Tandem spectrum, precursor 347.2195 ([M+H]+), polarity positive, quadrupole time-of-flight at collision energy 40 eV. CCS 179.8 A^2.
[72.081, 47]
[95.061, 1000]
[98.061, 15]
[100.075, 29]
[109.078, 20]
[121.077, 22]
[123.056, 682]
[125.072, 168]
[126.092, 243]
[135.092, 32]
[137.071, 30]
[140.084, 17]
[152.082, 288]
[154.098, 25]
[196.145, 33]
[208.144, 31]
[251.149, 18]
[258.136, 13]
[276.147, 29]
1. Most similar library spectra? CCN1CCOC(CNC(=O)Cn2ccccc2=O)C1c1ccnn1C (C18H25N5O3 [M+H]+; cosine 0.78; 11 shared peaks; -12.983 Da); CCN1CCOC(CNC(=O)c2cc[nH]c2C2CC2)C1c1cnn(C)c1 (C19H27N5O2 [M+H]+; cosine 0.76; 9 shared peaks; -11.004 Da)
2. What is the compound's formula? C17H26N6O2
3. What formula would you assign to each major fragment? 152.082 C7H10N3O+; 126.092 C7H12NO+; 125.072 C6H9N2O+; 123.056 C6H7N2O+; 95.061 C5H7N2+
4. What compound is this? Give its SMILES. CCN1CCOC(CNC(=O)Cc2nc[nH]c2C)C1c1ccnn1C
